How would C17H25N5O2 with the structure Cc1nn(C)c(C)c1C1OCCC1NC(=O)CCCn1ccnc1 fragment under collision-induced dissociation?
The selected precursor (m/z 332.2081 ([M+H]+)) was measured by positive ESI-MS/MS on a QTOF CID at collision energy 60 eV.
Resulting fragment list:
strong (>30%): 123.0923
medium (5-30%): 82.0295 82.0660 94.0653 98.0603 108.0813 109.0766 111.0923 124.0761 126.0558 133.0774 134.0840 135.0920 137.0714 137.1081 145.0760 146.0838 149.1078 154.0872 161.1083
CCS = 170.7
